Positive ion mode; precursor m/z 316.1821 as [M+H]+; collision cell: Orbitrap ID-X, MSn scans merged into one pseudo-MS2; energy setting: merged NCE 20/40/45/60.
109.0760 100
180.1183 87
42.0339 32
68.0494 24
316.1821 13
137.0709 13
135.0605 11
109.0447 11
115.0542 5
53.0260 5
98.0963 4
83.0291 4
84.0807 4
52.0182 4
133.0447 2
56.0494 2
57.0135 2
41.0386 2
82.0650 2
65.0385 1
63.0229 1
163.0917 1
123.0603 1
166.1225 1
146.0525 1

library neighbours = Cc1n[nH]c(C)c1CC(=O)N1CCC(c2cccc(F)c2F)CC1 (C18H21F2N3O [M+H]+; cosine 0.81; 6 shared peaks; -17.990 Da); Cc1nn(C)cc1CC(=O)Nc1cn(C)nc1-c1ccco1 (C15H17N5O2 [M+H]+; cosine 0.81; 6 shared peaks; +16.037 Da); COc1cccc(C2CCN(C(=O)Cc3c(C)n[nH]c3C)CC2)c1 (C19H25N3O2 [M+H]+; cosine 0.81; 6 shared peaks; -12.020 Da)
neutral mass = 315.1747
candidate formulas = C18H22FN3O (+0.4 ppm), C10H24ClF2N7 (-0.5 ppm), C9H25N5O7 (-1.8 ppm), C21H21N3 (+4.0 ppm); 10 CHNOPSFCl formulas within 5 ppm
formula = C18H22FN3O
name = 2-(3,5-dimethyl-1H-pyrazol-4-yl)-1-[4-(2-fluorophenyl)piperidin-1-yl]ethan-1-one
smiles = Cc1n[nH]c(C)c1CC(=O)N1CCC(c2ccccc2F)CC1
